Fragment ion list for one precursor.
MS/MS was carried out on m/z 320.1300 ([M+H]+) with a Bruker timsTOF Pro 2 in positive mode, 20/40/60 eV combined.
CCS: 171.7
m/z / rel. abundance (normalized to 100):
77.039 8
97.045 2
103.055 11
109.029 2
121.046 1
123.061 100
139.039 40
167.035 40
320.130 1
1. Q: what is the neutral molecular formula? C17H18FNO4
2. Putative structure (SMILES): Cc1cc(F)ccc1CN(C)C(=O)COc1c(C)occc1=O
3. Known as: N-[(4-fluoro-2-methylphenyl)methyl]-N-methyl-2-[(2-methyl-4-oxo-4H-pyran-3-yl)oxy]acetamide
